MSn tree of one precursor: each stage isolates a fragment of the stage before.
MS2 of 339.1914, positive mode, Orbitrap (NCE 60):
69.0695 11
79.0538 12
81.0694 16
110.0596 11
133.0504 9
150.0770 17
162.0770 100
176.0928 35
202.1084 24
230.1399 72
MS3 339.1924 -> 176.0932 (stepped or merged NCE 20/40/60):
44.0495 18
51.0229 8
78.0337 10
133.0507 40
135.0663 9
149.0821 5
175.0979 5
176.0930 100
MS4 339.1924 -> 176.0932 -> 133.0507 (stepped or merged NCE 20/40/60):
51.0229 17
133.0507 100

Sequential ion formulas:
C18H23N6O+ -(C10H13NO)-> C8H10N5+ -(C2H5N)-> C6H5N4+
- Precursor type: [M+H]+
- Anyone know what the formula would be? C18H22N6O
- What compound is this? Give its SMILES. Cc1cccnc1OCC1CCN(c2ncnc3c2cnn3C)CC1
